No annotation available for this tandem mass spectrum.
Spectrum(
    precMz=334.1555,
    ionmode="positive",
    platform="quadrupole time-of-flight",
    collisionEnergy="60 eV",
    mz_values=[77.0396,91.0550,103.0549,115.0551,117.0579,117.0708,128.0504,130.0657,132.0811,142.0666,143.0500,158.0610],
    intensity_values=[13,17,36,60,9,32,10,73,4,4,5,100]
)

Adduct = [M+H]+
Formula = C20H19N3O2
Name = 2-(1-methyl-1H-indole-3-carbonyl)-1,2,3,4-tetrahydroisoquinoline-5-carboxamide
Smiles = NC(=O)c1cccc2c1CCN(C(=O)c1cn(C)c3ccccc13)C2
